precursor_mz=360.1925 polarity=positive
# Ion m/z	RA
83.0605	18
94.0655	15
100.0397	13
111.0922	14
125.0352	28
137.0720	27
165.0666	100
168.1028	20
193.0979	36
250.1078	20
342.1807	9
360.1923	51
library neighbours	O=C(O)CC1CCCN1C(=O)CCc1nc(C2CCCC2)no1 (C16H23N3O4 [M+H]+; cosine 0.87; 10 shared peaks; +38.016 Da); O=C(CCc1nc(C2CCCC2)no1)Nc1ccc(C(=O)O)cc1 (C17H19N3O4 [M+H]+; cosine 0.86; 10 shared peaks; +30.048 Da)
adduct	[M+H]+
neutral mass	359.1845
candidate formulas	C12H22F5N7 (-1.3 ppm), C19H25N3O4 (+2.0 ppm), C15H31ClFNO5 (-6.3 ppm), C13H30ClN3O6 (+8.1 ppm); 48 CHNOPSFCl formulas within 10 ppm
formula	C19H25N3O4
precursor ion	C19H26N3O4+
rdbe	9
smiles	O(C)c1cc(NC(=O)CCc2nc(C3CCCC3)no2)cc(OC)c1C
instrument	Bruker timsTOF Pro 2
collision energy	stepped 20/40/60 eV
ccs	196.3
